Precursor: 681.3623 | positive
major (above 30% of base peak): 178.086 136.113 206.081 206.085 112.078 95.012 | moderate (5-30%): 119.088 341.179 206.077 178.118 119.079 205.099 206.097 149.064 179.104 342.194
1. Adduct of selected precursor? [2M+H]+
2. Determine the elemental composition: C20H24N2O3
3. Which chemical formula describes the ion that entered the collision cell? C40H49N4O6+
4. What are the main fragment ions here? 136.113 C9H14N+; 119.088 C9H11+; 112.078 C6H10NO+
5. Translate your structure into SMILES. CC(CNC(=O)C1CCN(C(=O)c2ccco2)CC1)c1ccccc1
6. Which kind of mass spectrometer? Bruker timsTOF Pro 2
7. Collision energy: 60 eV
8. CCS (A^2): 269.6
